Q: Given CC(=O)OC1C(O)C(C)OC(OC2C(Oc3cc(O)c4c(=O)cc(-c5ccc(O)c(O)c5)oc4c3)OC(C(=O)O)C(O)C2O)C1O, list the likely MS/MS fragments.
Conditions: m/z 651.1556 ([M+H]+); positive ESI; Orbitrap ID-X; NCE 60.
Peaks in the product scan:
m/z 287.055 <999> / 153.018 <89> / 135.044 <21> / 85.028 <23>
